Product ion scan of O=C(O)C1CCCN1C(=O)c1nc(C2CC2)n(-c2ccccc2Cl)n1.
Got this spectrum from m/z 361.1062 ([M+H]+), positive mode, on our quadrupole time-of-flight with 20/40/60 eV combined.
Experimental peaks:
**over 30%** 246.0437, 361.1070, 151.0061
**5 to 30%** 315.1013, 110.9997, 98.9997, 264.0542
**up to 5%** 139.0061, 179.0011, 317.1083
